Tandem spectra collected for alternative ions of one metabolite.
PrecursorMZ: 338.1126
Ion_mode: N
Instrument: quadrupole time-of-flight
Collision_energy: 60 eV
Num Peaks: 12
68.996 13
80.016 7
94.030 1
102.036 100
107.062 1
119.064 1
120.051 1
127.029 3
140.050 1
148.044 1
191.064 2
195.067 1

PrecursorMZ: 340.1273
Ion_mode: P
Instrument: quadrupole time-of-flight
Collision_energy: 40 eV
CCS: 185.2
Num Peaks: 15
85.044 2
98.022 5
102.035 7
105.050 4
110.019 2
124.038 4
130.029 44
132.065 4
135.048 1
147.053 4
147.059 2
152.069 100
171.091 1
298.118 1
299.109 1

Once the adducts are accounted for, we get 339.1199 from 338.1126 as [M-H]-; 339.1200 from 340.1273 as [M+H]+.
Question: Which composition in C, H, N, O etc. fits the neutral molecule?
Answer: C16H16F3N3O2
Question: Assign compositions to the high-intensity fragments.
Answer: from the [M-H]- precursor, 102.036 C4H5FNO-; 68.996 CF3-
Question: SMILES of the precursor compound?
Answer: CC(=O)N1CC(NC(=O)c2cccc(C#N)c2)CCC1C(F)(F)F
